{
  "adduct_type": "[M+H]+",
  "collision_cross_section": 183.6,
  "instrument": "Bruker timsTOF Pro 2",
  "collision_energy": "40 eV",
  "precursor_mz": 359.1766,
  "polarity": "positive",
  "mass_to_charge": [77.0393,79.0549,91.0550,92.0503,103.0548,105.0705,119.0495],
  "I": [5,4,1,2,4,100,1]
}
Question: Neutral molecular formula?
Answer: C23H22N2O2
Question: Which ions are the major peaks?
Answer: 105.0705 C8H9+, 103.0548 C8H7+, 79.0549 C6H7+, 77.0393 C6H5+
Question: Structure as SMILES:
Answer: c1cccc2c1CC(C(=O)N(Cc1ccccn1)Cc1ccccc1C)O2
